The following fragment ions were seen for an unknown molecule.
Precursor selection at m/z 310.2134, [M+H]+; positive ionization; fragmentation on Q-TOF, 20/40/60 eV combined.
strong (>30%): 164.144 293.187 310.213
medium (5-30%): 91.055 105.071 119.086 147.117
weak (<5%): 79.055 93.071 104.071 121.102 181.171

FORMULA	C16H27N3O3
SMILES	C1(O)COCC1NC(=O)NCC1(N)C2CC3CC(C2)CC1C3
